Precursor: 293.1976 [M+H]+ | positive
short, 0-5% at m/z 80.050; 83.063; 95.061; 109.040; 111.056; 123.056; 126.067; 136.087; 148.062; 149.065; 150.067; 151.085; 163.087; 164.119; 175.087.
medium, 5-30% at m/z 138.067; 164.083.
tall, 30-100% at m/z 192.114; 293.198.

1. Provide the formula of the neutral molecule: C15H24N4O2
2. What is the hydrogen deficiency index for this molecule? 6
3. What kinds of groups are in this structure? secondary amine; piperidine
4. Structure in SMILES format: CC1OCCC1NC1CCCN(c2nccn(C)c2=O)C1
5. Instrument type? Bruker timsTOF Pro 2
6. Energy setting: 20/40/60 eV combined
7. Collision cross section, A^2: 165.4
